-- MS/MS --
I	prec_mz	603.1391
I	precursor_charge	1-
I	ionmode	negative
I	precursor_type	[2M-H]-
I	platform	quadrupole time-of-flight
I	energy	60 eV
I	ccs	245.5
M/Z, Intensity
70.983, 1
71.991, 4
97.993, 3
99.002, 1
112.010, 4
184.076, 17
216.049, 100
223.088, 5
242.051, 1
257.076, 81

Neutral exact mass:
302.0725
Predicted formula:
C15H14N2O3S
Formula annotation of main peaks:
257.076 C14H13N2OS-
Functional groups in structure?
carboxylic acid; amide; benzene ring; thiazole
Structure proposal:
c1cc2c(cc1C(=O)NCc1nc(C(=O)O)cs1)CCC2
